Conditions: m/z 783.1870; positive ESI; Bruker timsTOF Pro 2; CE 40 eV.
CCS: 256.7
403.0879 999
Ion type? [2M+Na]+. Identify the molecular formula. C18H15F3N2O4.
